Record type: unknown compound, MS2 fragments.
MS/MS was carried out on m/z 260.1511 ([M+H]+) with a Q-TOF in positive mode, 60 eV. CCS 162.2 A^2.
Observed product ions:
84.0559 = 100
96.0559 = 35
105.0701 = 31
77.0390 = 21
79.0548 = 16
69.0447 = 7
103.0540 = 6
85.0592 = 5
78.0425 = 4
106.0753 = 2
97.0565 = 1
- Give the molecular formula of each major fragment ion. 105.0701 C8H9+, 96.0559 C4H6N3+, 84.0559 C3H6N3+
- What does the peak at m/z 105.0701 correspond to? C8H9+
- Assign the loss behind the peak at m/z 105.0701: C5H9N5O
- Empirical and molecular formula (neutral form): C13H17N5O
- Proposed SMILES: Cc1cccc(CNC(=O)NCc2nncn2C)c1
